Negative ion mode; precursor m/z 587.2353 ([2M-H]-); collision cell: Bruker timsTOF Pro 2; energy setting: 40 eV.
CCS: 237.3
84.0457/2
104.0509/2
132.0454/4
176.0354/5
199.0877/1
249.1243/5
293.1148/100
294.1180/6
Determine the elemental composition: C14H18N2O5
Can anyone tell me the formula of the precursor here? C28H35N4O10-
Which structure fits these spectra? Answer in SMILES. COC1COCC1NC(=O)NCc1cccc(C(=O)O)c1
